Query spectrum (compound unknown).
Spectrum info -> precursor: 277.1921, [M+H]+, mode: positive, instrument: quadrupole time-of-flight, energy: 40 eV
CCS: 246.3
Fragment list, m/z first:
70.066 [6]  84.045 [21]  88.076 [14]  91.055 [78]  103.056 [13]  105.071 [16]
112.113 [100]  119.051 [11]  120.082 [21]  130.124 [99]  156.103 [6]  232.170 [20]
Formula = C16H24N2O2
Smiles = CCC1CN(C(=O)C(CN)c2ccccc2)CC(C)O1
